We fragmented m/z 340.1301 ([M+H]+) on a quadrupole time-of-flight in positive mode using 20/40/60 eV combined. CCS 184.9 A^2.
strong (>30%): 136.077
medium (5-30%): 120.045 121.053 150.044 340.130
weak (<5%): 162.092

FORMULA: C18H17N3O4
SMILES: COc1ccccc1N1CCC(Nc2ccc3oc(=O)[nH]c3c2)C1=O
